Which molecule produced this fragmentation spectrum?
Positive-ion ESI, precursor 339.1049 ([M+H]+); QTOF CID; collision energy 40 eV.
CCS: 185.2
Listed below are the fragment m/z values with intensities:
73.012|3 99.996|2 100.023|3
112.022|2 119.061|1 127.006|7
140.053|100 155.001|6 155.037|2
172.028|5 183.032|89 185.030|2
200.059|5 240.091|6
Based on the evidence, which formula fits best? C15H19ClN4OS. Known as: 5-chloro-6-(ethylamino)-N-[2-(4-methyl-1,3-thiazol-2-yl)propan-2-yl]pyridine-3-carboxamide. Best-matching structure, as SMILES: CCNc1ncc(C(=O)NC(C)(C)c2nc(C)cs2)cc1Cl.
